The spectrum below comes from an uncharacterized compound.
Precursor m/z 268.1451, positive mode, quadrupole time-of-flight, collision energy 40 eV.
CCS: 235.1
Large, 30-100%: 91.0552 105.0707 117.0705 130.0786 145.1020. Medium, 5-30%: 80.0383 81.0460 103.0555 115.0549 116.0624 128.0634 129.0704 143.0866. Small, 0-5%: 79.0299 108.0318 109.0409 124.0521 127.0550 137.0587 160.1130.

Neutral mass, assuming [M+H]+: 268.1451 - 1.0073 = 267.1378 Da.
Taking C16H17N3O from the 11 candidates at 10 ppm (+2.5 ppm error, RDBE 10).
Major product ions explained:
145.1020 C11H13+, loss of C5H5N3O
143.0866 C11H11+, loss of C5H7N3O
130.0786 C10H10+, loss of C6H8N3O
129.0704 C10H9+, loss of C6H9N3O
117.0705 C9H9+, loss of C7H9N3O
115.0549 C9H7+, loss of C7H11N3O
105.0707 C8H9+, loss of C8H9N3O
91.0552 C7H7+, loss of C9H11N3O; benzyl/tropylium
80.0383 C4H4N2+, loss of C12H14NO
Likely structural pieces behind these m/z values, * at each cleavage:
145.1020 *CC1CCCc2ccccc21
143.0866 *CC1CCCc2ccccc21
130.0786 *C1CCCc2ccccc21
129.0704 *C1CCCc2ccccc21
Final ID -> O=C(NCC1CCCc2ccccc21)c1cnccn1 | C16H17N3O
